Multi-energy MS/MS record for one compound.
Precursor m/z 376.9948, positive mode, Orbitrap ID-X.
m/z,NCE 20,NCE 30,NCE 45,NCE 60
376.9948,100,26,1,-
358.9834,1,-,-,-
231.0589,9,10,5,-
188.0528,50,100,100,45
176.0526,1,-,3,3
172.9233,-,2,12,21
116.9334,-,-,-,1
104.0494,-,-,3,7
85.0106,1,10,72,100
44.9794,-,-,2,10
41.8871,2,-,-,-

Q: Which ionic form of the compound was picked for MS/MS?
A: [M+H]+
Q: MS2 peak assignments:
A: 188.0528 C11H10NS+; 172.9233 C5H2BrO2+
Q: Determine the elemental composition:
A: C16H13BrN2O2S
Q: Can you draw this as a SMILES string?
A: O=C(NCCc1csc(-c2ccccc2)n1)c1ccc(Br)o1
